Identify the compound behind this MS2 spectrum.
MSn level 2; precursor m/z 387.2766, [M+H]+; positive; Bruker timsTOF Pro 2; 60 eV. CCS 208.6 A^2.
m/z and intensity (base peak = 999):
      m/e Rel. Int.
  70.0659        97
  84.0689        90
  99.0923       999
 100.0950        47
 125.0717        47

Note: [M+H]+ assumed; M = 387.2766 - 1.0073 = 386.2693 Da.
Mass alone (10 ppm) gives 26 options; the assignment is C22H34N4O2, error +3.0 ppm, RDBE 8.
Going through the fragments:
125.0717 C6H9N2O+, loss of C16H26N2O
99.0923 C5H11N2+, loss of C17H24N2O2
84.0689 C4H8N2+, loss of C18H27N2O2
70.0659 C4H8N+, loss of C18H27N3O2
Structural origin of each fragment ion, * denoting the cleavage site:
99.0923 *CN1CCN(*)CC1
84.0689 *N1CCN(*)CC1
What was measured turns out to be Cc1cccc(NC(=O)CN2CCN(C(=O)NC3CCC(C)CC3)CC2)c1C, i.e. C22H34N4O2.
